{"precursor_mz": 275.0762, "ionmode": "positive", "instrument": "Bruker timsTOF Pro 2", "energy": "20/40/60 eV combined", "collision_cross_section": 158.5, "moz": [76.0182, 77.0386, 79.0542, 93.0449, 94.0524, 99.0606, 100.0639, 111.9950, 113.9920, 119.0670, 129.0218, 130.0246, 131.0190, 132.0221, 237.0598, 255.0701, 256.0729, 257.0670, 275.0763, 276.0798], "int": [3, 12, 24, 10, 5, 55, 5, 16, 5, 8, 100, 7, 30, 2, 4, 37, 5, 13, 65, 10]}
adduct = [M+H]+
candidate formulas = C7H19ClN4OS2 (+0.2 ppm), C13H11FN4S (+0.3 ppm), C12H13ClF2N2O (+1.7 ppm), C11H18Cl2F2O (-4.9 ppm), C7H16ClFN4O2S (+8.3 ppm); 38 CHNOPSFCl formulas within 10 ppm
formula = C12H13ClF2N2O
fragments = 255.0701 C12H13ClFN2O+, 129.0218 C5H6ClN2+, 111.9950 C5H3ClN+, 99.0606 C6H8F+, 79.0542 C6H7+
neutral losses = FH (hydrogen fluoride) to 255.0701
smiles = O=C(Nc1ncccc1Cl)C1CCC(F)(F)CC1
